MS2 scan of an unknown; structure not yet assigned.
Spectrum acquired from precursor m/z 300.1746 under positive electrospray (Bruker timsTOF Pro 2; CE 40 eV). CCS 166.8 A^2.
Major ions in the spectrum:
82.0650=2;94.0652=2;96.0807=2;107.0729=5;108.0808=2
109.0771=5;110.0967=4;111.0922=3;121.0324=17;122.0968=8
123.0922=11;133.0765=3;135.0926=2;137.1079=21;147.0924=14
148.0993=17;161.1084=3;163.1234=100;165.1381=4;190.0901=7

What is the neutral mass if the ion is [M+H]+? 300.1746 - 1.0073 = 299.1673 Da.
Accurate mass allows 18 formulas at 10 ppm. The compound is C14H25N3O2S (+1.9 ppm, 4 rings plus double bonds).
Annotated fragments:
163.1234 C10H15N2+, loss of C4H11NO2S
148.0993 C9H12N2+, loss of C5H14NO2S
147.0924 C9H11N2+, loss of C5H15NO2S
137.1079 C8H13N2+, loss of C6H13NO2S
121.0324 C4H9O2S+, loss of C10H17N3
Correct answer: Cc1nn(C)c(C)c1C1CCCN1CCCS(C)(=O)=O with formula C14H25N3O2S
